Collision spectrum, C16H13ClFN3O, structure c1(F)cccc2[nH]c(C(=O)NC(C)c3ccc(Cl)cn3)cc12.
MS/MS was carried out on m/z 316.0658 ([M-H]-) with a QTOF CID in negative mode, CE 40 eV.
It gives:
145.040 6 C8H5N2O-
134.041 100 C8H5FN-
133.034 5 C8H4FN-
114.035 12 C8H4N-
Collision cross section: 177.4
